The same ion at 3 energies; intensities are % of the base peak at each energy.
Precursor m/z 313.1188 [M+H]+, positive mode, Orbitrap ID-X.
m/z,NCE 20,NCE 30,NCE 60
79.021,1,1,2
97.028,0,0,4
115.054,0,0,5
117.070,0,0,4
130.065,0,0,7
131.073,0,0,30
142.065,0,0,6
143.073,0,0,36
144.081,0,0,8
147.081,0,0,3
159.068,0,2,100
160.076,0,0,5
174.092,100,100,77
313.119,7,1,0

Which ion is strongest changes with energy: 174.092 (C11H12NO+) at the low end, 159.068 (C10H9NO+) at the high end.
Fragments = 174.092 C11H12NO+; 159.068 C10H9NO+; 143.073 C10H9N+; 131.073 C9H9N+
Formula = C17H16N2O4
Class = Indoles and derivatives / Indoles
Smiles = COc1ccc2[nH]cc(CCNC(=O)c3cc(=O)cco3)c2c1
Name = Piromelatine
